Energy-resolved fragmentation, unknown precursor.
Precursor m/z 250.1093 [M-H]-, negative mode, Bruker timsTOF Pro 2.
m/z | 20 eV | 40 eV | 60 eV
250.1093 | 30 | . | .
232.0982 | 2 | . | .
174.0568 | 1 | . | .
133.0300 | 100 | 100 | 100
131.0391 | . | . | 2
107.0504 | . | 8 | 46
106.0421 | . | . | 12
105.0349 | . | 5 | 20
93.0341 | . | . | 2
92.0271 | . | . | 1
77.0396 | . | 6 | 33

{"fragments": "133.0300 C8H5O2-; 107.0504 C7H7O-; 106.0421 C7H6O-; 105.0349 C7H5O-; 77.0396 C6H5-", "formula": "C13H17NO4", "smiles": "Oc1ccccc1CC(=O)N1CC(O)C(OC)C1", "name": "rac-1-[(3R,4R)-3-hydroxy-4-methoxypyrrolidin-1-yl]-2-(2-hydroxyphenyl)ethan-1-one"}
